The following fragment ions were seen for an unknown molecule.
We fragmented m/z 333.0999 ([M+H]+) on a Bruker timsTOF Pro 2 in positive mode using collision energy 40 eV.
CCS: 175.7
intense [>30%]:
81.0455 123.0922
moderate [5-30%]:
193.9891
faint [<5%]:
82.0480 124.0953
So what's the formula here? C13H15F3N4OS
Structural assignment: FC(F)(F)c1nc(C)c(C(=O)NCc2ccn(C(C)C)n2)s1
